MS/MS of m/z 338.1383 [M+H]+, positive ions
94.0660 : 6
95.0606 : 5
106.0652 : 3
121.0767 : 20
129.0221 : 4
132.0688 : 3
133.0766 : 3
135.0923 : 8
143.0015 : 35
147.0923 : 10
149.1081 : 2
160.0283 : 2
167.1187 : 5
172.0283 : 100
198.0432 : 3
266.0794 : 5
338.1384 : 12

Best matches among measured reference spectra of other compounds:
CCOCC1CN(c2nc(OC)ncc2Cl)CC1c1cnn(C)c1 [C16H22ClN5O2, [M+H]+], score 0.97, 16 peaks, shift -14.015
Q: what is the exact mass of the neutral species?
337.1306
Formula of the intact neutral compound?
C15H20ClN5O2
Fragment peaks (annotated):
172.0283 C6H7ClN3O+; 167.1187 C9H15N2O+; 147.0923 C9H11N2+; 143.0015 C5H4ClN2O+; 135.0923 C8H11N2+; 121.0767 C7H9N2+; 95.0606 C5H7N2+; 94.0660 C6H8N+
Assigned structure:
COCC1CN(c2nc(OC)ncc2Cl)CC1c1cnn(C)c1
Instrument:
Bruker timsTOF Pro 2
Energy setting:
40 eV
CCS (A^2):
181.5
